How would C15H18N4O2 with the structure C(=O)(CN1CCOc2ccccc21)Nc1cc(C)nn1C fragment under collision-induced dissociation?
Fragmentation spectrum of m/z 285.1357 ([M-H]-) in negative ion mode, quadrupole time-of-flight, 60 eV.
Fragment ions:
    90.035 = 182
    93.035 = 376
    95.049 = 999
    107.038 = 138
    108.045 = 85
    108.057 = 301
    110.073 = 352
    116.052 = 30
    118.030 = 833
    119.051 = 38
    120.046 = 154
    132.045 = 46
Collision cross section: 172.2
